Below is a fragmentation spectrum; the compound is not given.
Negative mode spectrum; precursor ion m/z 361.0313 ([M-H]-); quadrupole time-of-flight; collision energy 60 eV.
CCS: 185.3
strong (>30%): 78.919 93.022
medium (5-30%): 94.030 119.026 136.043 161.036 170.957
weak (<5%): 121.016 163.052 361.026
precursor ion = C15H14BrN4O2-
diagnostic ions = 78.919 = bromide
formula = C15H15BrN4O2
smiles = O=C(c1ccc(O)nc1)N1CCN(c2ccc(Br)cn2)CC1
name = 5-[4-(5-bromopyridin-2-yl)piperazine-1-carbonyl]pyridin-2-ol
